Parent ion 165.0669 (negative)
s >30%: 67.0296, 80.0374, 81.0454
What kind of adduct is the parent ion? [M-H]-
Monoisotopic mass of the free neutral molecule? 166.0742
Formulas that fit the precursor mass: C8H10N2O2 (-0.3 ppm)
Which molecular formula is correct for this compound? C8H10N2O2
Peak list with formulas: 81.0454 C4H5N2-, 80.0374 C4H4N2-, 67.0296 C3H3N2-
Connectivity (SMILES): O=C(O)C1CCn2cncc2C1
Instrument: Orbitrap ID-X
Collision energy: NCE 60%
